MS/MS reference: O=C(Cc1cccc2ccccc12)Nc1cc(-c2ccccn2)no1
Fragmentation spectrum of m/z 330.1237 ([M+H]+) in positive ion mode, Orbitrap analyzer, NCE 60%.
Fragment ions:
96.044 100
141.070 43 C11H9+
121.040 14
78.034 13 C5H4N+
145.040 6 C8H5N2O+
119.061 6 C7H7N2+
120.056 4
107.061 3
117.045 2 C7H5N2+
162.067 2 C8H8N3O+
